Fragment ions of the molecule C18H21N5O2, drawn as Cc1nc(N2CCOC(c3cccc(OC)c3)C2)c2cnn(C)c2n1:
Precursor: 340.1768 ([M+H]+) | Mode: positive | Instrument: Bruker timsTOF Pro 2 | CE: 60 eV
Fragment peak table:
big peaks [>30%]: [80.0374 122.0665 123.0671 147.0671 [C7H7N4+] 149.0823 [C7H9N4+] 163.0972 176.0938 [C8H10N5+] 202.1091 [C10H12N5+]]
mid-size peaks [5-30%]: [81.0448 106.0403 107.0484 [C7H7O+] 108.0559 120.0564 121.0614 135.0684 [C6H7N4+] 162.0882 175.0974 [C9H11N4+] 188.0937 [C9H10N5+] 190.1091 [C9H12N5+]]
Ion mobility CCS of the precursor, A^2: 186.0
